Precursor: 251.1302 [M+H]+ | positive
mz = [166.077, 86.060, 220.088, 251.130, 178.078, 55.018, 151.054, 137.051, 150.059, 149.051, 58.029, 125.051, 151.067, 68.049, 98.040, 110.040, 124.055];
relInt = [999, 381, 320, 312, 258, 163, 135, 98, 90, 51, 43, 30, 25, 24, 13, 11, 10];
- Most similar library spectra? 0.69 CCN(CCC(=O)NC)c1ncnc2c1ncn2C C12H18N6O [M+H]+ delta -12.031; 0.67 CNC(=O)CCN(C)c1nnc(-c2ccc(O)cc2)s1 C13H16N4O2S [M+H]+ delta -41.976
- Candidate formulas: C12H15FN4O (-0.3 ppm), C12H23FS2 (+1.6 ppm), C14H19ClN2 (-3.0 ppm), C9H16F2N4O2 (-4.8 ppm), C7H15F5N4 (+4.9 ppm); 7 CHNOPSFCl formulas within 5 ppm
- Top-ranked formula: C12H15FN4O
- Major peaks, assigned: 220.088 C11H11FN3O+, 178.078 C9H9FN3+, 166.077 C8H9FN3+, 86.060 C4H8NO+, 55.018 C3H3O+
- Output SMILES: N(CCC(=O)NC)c1nc2ccc(F)cc2n1C
- Instrument: Orbitrap ID-X
- Energy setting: stepped or merged NCE 20/30/60
